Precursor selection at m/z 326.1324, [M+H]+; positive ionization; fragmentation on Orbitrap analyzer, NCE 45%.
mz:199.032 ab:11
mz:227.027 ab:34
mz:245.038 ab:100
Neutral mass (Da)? 325.1249. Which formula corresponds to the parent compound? C18H19N3OS. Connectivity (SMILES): CC1CCCN(C(=O)c2nc3ccccn3c2-c2ccsc2)C1. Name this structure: 3-METHYL-1-[3-(THIOPHEN-3-YL)IMIDAZO[1,2-A]PYRIDINE-2-CARBONYL]PIPERIDINE.
